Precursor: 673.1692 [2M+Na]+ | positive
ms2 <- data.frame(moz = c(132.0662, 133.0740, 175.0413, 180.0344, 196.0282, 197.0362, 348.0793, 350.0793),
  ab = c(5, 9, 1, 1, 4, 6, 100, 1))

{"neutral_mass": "325.0896", "formula": "C14H16FN3O3S", "smiles": "CC(C)n1cnc(S(=O)(=O)N2CCOc3cccc(F)c32)c1", "instrument": "Bruker timsTOF Pro 2", "collision_energy": "40 eV", "ccs": "246.3"}
